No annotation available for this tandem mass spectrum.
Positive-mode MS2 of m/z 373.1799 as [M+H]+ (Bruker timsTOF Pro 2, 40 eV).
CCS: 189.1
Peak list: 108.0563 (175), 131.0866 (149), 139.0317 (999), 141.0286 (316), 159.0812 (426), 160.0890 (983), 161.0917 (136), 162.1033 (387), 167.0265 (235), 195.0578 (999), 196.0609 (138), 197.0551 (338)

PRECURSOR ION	C20H26ClN4O+
FORMULA	C20H25ClN4O
GROUPS	secondary amine; aniline nitrogen; benzene ring; piperidine; pyrimidine; aryl chloride
SMILES	Cc1cc(Cl)cc2c1OCCCC2NC1CCN(c2ncccn2)CC1
